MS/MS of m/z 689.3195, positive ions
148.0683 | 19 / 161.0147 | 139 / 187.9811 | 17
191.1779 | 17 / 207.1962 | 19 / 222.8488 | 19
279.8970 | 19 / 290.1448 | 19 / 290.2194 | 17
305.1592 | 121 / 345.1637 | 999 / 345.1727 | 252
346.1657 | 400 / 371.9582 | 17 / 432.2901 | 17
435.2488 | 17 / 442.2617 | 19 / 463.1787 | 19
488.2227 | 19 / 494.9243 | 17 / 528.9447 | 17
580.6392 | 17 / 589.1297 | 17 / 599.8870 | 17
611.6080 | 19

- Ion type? [2M+H]+
- MolecularFormula: C19H24N2O2S
- What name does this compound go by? {4-[2-ethyl-2-(2-phenylethyl)pyrrolidine-1-carbonyl]-1,3-thiazol-2-yl}methanol
- Can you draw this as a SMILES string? CCC1(CCc2ccccc2)CCCN1C(=O)c1csc(CO)n1
- MS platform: Bruker timsTOF Pro 2
- Which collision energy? 40 eV
- CCS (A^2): 241.2
